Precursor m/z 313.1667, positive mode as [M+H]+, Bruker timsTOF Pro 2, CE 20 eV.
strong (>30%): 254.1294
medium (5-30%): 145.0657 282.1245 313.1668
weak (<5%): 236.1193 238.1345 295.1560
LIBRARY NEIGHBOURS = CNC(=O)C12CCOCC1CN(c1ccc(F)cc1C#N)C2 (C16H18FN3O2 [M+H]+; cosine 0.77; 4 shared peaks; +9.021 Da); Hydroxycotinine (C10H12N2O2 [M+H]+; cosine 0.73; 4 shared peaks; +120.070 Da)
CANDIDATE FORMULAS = C17H20N4O2 (+2.6 ppm), C17H28OS2 (+4.1 ppm), C12H21ClN8 (+5.3 ppm); 31 CHNOPSFCl formulas within 10 ppm
FORMULA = C17H20N4O2
NEUTRAL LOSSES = H2O (water) to 295.1560; CH5N (methylamine) to 282.1245
SMILES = [nH]1cnc(CC(NC(=O)c2cccc(C3CC3)c2)C(=O)NC)c1
NAME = (2S)-2-[(3-cyclopropylphenyl)formamido]-3-(1H-imidazol-4-yl)-N-methylpropanamide
